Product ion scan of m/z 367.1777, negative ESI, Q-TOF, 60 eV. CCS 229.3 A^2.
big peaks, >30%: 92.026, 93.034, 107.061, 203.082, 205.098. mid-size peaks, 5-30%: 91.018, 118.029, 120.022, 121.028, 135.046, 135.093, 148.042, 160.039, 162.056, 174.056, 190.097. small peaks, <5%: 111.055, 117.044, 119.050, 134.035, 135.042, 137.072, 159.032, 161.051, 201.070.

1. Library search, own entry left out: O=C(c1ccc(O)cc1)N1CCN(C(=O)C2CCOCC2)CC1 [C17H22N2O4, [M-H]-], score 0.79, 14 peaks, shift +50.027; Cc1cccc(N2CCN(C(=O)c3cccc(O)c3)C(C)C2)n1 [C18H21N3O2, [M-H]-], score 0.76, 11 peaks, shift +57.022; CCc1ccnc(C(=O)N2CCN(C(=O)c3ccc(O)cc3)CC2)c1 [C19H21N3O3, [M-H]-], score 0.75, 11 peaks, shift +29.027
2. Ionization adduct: [M-H]-
3. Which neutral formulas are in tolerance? C20H24N4O3 (+0.4 ppm), C10H22F6N8 (-5.9 ppm), C16H30ClFN2O4 (-7.7 ppm); 57 CHNOPSFCl formulas within 10 ppm
4. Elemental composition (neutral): C20H24N4O3
5. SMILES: Cc1ncc(C(=O)N2CCN(C(=O)c3ccc(O)cc3)CC2)c(C(C)C)n1
